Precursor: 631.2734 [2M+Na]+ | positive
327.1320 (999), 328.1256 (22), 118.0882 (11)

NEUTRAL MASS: 304.1423
FORMULA: C16H20N2O4
FRAGMENTS: 327.1320 C16H20N2NaO4+
GROUPS: amide; lactam; benzene ring
SMILES: C1C(=O)NCCC1C(=O)Nc1ccccc1OC1CCOC1
NAME: 2-oxo-N-[2-(oxolan-3-yloxy)phenyl]piperidine-4-carboxamide
INSTRUMENT: Bruker timsTOF Pro 2
COLLISION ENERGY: 40 eV
CCS: 225.3
